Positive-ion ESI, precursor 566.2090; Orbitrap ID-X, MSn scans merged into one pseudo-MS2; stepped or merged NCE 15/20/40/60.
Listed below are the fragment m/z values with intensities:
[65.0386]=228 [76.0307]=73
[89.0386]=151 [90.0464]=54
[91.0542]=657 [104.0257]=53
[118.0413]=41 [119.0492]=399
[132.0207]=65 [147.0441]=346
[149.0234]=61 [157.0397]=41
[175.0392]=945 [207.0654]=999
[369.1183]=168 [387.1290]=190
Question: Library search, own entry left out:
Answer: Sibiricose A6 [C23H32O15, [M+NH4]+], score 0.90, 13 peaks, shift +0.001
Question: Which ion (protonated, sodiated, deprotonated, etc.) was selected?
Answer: [M+NH4]+
Question: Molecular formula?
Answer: C23H32O15
Question: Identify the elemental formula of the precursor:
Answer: C23H36NO15+
Question: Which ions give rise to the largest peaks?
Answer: 207.0654 C11H11O4+, 175.0392 C10H7O3+, 91.0542 C7H7+
Question: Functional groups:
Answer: ester; phenol; alcohol; methoxy; glycoside; benzene ring
Question: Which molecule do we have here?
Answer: Sibiricose A1
Question: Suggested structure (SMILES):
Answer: C1(O)C(O)C(COC(=O)C=Cc2cc(OC)c(O)c(OC)c2)OC(OC2(CO)OC(CO)C(O)C2O)C1O
Question: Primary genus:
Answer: Polygala
